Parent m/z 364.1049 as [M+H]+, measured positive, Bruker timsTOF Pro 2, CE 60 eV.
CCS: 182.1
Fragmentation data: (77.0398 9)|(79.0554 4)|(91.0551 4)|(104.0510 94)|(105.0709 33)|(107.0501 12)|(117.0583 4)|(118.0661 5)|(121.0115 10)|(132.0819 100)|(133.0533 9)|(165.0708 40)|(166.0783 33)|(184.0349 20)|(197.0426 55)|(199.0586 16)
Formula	C18H21NO3S2
Smiles	CCS(=O)(=O)CCNC(=O)C(Sc1ccccc1)c1ccccc1
